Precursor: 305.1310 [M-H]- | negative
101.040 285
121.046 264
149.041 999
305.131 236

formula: C16H19FN2O3
fragments: 149.041 C9H6FO-, 121.046 C8H6F-, 101.040 C8H5-
smiles: O=C(NCCN1CCOCC1)C1=Cc2cc(F)ccc2OC1
instrument: Bruker timsTOF Pro 2
collision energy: stepped 20/40/60 eV
ccs: 177.2
